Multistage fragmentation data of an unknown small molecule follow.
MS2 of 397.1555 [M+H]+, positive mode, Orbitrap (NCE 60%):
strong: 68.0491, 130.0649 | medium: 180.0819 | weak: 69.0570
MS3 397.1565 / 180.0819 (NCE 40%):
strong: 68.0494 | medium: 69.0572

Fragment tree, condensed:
C22H22FN2O4+, minus C12H11NO3 gives C10H11FNO+
Formula	C22H21FN2O4
Smiles	COC(=O)C1CC(Oc2ccccc2F)CN1C(=O)Cc1c[nH]c2ccccc12
